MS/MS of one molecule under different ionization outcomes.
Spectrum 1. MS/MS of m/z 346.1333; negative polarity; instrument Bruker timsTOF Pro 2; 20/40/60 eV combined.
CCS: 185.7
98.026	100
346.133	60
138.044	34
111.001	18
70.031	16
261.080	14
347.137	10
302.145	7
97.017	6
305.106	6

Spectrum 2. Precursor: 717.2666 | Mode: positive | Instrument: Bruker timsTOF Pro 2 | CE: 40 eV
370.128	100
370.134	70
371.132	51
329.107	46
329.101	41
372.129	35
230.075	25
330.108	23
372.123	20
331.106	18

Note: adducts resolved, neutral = 347.1406 from 346.1333 as [M-H]-, 347.1387 from 717.2666 as [2M+Na]+.
Empirical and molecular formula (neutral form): C18H22ClN3O2. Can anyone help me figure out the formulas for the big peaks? from the [2M+Na]+ precursor, 370.128 C18H22ClN3NaO2+. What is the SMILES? C(=O)(Nc1c(C)noc1C)N1CCCCCC1c1ccc(Cl)cc1.
